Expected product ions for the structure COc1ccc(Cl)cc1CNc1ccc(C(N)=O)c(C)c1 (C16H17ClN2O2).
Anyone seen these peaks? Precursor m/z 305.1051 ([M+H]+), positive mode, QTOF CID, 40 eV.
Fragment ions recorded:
89.039 6 C7H5+
91.054 15 C7H7+
99.000 3 C5H4Cl+
120.081 3 C8H10N+
125.016 100 C7H6Cl+
127.031 14 C7H8Cl+
134.060 3 C8H8NO+
146.061 2 C9H8NO+
153.022 3
155.026 73 C8H8ClO+
245.060 4 C14H12ClNO+
288.079 6 C16H15ClNO2+
CCS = 176.6
